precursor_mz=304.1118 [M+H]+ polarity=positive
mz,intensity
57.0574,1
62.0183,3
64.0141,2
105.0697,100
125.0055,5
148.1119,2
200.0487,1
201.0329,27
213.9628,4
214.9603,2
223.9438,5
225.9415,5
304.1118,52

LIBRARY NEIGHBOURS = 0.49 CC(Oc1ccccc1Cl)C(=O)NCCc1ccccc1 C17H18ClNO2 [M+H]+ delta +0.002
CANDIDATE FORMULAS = C9H16F3N3O5 (+1.1 ppm), C15H17N3O2S (+1.2 ppm), C12H18FN3O3S (-2.5 ppm), C10H18ClN7S (+4.1 ppm); 22 CHNOPSFCl formulas within 5 ppm
FORMULA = C15H17N3O2S
FRAGMENTS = 105.0697 C8H9+
GROUPS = amide; benzene ring; thiazole
NAME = N2-ETHYL-N4-(2-PHENYLETHYL)-1,3-THIAZOLE-2,4-DICARBOXAMIDE
SMILES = CCNC(=O)c1nc(C(=O)NCCc2ccccc2)cs1
INSTRUMENT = Orbitrap ID-X
COLLISION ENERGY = NCE 20%
